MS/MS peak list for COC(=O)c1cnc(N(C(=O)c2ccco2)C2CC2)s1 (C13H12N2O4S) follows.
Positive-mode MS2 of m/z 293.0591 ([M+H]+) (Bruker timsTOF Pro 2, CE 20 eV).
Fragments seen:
95.0132   100 = C5H3O2+, 134.0605   16 = C8H8NO+, 167.0277   3 = C7H7N2OS+, 185.0012   3 = C6H5N2O3S+, 225.0340   5 = C9H9N2O3S+, 293.0600   28 = C13H13N2O4S+
Collision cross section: 159.5
